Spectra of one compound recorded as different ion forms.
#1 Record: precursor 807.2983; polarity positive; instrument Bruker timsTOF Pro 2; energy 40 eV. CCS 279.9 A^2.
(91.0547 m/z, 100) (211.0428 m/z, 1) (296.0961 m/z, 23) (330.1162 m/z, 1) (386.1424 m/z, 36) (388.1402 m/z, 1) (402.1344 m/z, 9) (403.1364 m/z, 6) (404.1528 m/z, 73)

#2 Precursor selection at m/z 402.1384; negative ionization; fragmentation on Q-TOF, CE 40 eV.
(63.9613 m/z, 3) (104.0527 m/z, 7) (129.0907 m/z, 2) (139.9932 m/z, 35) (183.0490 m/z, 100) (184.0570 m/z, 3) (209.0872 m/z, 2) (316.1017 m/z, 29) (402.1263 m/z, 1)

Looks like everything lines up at 403.1455 from 807.2983 as [2M+H]+, 403.1457 from 402.1384 as [M-H]- neutral.
Question: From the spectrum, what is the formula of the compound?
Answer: C21H25NO5S
Question: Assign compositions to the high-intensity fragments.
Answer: from the [2M+H]+ precursor, 404.1528 C21H26NO5S+, 386.1424 C21H24NO4S+, 296.0961 C14H18NO4S+, 91.0547 C7H7+
Question: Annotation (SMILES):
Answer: CC(CN(Cc1ccccc1)C(=O)c1ccc(S(=O)(=O)C(C)C)cc1)C(=O)O
